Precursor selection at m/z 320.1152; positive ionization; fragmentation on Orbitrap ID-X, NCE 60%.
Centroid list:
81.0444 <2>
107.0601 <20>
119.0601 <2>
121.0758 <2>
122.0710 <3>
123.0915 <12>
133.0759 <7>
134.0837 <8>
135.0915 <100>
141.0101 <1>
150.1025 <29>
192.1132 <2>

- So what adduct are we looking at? [M+H]+
- Neutral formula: C16H18ClN3O2
- Structure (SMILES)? O=C(COc1ccc(Cl)cc1)NCc1cnn2c1CCCC2
